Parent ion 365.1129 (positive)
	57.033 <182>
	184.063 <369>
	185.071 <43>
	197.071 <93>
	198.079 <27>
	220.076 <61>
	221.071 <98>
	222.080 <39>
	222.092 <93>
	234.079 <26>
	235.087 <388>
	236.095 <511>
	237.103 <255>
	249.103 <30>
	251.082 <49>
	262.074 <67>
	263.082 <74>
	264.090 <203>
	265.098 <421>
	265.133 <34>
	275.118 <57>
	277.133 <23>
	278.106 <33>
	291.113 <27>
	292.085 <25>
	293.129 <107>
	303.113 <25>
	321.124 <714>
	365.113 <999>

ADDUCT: [M+H]+
CANDIDATE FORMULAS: C20H16N2O5 (-0.8 ppm), C14H21ClF4O4 (-2.3 ppm), C9H19ClF2N6O5 (-4.7 ppm); 62 CHNOPSFCl formulas within 5 ppm
FORMULA: C20H16N2O5
NEUTRAL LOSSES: CO2 (carbon dioxide) to 321.124
CLASS: Alkaloids and derivatives / Camptothecins
NP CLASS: Alkaloids > Tryptophan alkaloids > Pyrroloquinoline alkaloids
SMILES: CCC1(O)C(=O)OCc2c1cc1n(c2=O)Cc2cc3cc(O)ccc3nc2-1
NAME: 10-Hydroxycamptothecin
MAIN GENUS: Camptotheca
INSTRUMENT: Orbitrap ID-X
COLLISION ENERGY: merged NCE 20/45/60
